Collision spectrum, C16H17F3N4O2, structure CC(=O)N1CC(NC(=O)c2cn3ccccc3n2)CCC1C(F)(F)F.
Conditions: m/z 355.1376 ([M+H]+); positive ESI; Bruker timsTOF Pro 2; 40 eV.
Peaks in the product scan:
mz <- c(117.0454, 132.0625, 144.0564, 145.0402, 152.0688, 162.0671, 296.1014, 313.1288)
intensity <- c(6, 3, 11, 100, 60, 27, 3, 14)
Collision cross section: 173.4
